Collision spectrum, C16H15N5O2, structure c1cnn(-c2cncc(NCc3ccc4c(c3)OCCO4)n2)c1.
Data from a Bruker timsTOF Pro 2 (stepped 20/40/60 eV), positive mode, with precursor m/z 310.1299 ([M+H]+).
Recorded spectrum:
[77.038, 14.4] [91.054, 4.1] [93.070, 3.8] [103.054, 2.1] [105.034, 6.1] [121.065, 7.7] [123.044, 18.2] [131.049, 3.6] [149.060, 100.0] [174.077, 4.0] [310.130, 59.7]
Collision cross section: 177.8
